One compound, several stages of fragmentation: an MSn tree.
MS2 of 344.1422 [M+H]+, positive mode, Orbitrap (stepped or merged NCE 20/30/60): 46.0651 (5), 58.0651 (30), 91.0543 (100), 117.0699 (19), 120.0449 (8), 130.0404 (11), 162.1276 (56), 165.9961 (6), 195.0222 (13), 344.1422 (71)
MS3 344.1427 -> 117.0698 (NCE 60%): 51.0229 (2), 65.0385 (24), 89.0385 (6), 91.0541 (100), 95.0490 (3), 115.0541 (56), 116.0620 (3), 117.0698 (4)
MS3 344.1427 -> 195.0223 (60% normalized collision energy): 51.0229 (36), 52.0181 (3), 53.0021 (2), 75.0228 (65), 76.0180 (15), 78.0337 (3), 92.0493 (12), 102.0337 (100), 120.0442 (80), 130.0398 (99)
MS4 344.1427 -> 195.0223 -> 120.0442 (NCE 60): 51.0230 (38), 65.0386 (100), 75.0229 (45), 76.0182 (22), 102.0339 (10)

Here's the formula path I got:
C18H22N3O2S+ -(C9H13N3O2S)-> C9H9+
C18H22N3O2S+ -(C10H15N)-> C8H7N2O2S+
Elemental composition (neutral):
C18H21N3O2S
Deduced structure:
CN(C)CC(Cc1ccccc1)NS(=O)(=O)c1ccc(C#N)cc1
